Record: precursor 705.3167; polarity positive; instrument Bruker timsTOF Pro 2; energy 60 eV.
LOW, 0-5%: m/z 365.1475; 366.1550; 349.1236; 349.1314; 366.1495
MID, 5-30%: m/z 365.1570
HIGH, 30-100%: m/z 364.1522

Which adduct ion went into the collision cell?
[2M+Na]+
What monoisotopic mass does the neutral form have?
341.1627
Molecular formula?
C20H23NO4
